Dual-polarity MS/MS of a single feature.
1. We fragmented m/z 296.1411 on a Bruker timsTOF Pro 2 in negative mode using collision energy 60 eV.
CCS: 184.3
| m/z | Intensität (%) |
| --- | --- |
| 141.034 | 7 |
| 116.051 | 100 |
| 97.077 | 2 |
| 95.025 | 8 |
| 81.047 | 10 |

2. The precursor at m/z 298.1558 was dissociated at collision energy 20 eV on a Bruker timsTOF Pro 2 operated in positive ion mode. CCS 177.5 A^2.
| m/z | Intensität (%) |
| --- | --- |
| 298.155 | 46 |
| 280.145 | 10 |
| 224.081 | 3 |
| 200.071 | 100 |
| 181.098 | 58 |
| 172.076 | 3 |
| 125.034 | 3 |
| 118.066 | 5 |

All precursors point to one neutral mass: 297.1484 from 296.1411 as [M-H]-; 297.1485 from 298.1558 as [M+H]+.
- Deduce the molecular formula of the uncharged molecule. C17H19N3O2
- Dominant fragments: from the [M-H]- precursor, 141.034 C10H5O-; 116.051 C8H6N-; 95.025 C4H3N2O-; 81.047 C4H5N2-
- Which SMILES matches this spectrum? C#Cc1cccc(NC(=O)CCc2nc(C(C)(C)C)no2)c1
